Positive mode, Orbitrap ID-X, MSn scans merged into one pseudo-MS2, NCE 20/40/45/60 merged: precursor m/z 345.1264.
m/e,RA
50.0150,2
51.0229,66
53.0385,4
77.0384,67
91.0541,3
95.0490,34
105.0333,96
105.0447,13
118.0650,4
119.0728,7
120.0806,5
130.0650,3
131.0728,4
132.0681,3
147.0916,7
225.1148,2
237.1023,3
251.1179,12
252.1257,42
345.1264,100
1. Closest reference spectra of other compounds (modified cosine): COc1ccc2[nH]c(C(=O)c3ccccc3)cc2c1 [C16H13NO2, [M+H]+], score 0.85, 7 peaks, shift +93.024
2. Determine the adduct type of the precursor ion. [M+H]+
3. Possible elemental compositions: C15H24ClF3OS (+0.8 ppm), C18H20N2O3S (-1.0 ppm), C14H23ClF2O5 (-3.2 ppm); 39 CHNOPSFCl formulas within 5 ppm
4. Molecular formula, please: C18H20N2O3S
5. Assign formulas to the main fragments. 252.1257 C16H16N2O+; 251.1179 C16H15N2O+; 119.0728 C8H9N+; 105.0333 C7H5O+; 77.0384 C6H5+
6. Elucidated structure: CCS(=O)(=O)Nc1ccc2c(c1)CN(C(=O)c1ccccc1)CC2
